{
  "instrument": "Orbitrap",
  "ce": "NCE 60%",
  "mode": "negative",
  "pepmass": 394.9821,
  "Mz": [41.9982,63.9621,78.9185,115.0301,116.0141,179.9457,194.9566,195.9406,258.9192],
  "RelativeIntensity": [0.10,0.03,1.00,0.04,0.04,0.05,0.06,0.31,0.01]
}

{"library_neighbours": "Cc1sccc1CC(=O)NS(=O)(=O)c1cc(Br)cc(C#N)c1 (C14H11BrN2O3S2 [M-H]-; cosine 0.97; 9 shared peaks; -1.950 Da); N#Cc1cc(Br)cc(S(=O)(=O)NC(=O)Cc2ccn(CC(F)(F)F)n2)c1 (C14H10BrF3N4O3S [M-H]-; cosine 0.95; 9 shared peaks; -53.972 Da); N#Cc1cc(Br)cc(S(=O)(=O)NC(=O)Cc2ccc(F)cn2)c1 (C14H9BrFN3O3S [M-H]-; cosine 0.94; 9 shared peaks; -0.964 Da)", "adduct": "[M-H]-", "formula": "C14H13BrN4O3S", "diagnostic_ions": "78.9185 = bromide; 41.9982 = cyanate", "groups": "amide, nitrile, sulfonamide, benzene ring, pyrazole, aryl bromide", "smiles": "Cc1c(CC(=O)NS(=O)(=O)c2cc(Br)cc(C#N)c2)cnn1C"}
